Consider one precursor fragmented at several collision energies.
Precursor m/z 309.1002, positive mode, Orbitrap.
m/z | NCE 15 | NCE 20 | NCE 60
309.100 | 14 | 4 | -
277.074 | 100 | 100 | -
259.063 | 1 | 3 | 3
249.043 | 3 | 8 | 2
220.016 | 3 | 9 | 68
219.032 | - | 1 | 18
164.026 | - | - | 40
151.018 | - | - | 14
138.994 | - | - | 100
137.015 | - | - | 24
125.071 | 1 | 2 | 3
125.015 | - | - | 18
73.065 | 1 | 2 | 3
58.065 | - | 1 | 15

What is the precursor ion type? [M+H]+. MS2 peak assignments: 277.074 C14H14ClN2O2+; 220.016 C11H7ClNO2+; 219.032 C11H8ClN2O+; 164.026 C9H7ClN+; 125.015 C7H6Cl+; 58.065 C3H8N+. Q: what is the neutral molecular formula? C15H17ClN2O3. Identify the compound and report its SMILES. COCCCNC(=O)Cc1cc(-c2ccc(Cl)cc2)on1.
